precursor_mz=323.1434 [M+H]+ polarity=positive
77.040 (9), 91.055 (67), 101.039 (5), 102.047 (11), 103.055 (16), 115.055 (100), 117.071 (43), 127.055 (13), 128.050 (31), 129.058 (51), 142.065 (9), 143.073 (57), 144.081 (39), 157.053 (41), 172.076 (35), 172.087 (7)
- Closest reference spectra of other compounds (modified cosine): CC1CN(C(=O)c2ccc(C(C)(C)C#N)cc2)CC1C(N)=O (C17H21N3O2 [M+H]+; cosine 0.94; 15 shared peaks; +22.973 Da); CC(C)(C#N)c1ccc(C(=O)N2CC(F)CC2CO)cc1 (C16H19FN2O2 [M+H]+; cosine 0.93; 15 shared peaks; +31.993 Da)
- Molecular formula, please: C16H22N2O3S
- Going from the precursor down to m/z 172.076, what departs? C5H13NO2S
- Any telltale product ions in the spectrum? 77.040 = phenyl
- Deduced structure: CC(C)(CS(C)(=O)=O)NC(=O)c1ccc(C(C)(C)C#N)cc1
- Instrument: Bruker timsTOF Pro 2
- Which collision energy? 60 eV
- Collision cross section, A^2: 184.0
